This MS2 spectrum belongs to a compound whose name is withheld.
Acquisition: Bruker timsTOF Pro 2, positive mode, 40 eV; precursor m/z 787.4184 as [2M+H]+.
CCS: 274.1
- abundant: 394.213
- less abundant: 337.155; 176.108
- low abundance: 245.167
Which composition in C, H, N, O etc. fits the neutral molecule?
C23H27N3O3
Putative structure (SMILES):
CC1(C)CN(CC(=O)NCc2cccc(C(=O)NC3CC3)c2)c2ccccc2O1
